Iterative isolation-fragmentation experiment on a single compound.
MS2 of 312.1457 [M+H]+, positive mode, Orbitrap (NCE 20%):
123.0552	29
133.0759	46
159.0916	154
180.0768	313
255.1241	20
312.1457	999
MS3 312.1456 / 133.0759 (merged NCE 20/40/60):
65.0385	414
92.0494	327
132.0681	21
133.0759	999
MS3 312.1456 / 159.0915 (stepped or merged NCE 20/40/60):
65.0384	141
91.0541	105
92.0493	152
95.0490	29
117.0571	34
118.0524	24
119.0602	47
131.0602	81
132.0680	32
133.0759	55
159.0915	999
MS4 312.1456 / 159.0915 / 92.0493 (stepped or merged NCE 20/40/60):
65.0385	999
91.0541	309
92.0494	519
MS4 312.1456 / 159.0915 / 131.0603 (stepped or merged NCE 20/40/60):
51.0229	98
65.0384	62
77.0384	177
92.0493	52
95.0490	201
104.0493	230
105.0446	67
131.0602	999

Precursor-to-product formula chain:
C16H18N5O2+, minus C8H9N3O2 gives C8H9N2+
C16H18N5O2+, minus C6H7N3O2 gives C10H11N2+, minus C2H4 gives C8H7N2+
{"formula": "C16H17N5O2", "smiles": "Cc1nc2ccccc2n1C1CN(c2cc(=O)n(C)c(=O)[nH]2)C1"}
